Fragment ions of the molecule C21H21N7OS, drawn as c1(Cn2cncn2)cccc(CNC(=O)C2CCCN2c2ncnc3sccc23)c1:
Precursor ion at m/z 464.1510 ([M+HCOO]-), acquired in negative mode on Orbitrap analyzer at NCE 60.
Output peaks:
#1 (44.998,495)
#2 (68.025,756)
#3 (135.003,1000)
#4 (149.018,216)
#5 (150.013,247)
#6 (176.029,829)
#7 (202.008,289)
#8 (204.060,191)
